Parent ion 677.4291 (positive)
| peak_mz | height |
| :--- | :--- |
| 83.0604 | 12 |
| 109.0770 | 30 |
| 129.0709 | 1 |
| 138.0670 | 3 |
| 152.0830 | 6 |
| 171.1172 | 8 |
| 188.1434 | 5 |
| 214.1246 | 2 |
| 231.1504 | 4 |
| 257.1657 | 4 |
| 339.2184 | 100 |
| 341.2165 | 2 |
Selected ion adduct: [2M+H]+
What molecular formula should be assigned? C20H26N4O
Present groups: urea, benzene ring, pyrazole
In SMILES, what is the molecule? CC(NC(=O)NCC1CC12CCCc1ccccc12)c1cnn(C)c1
Which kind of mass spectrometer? Bruker timsTOF Pro 2
Which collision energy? 40 eV
Collision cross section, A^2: 260.5
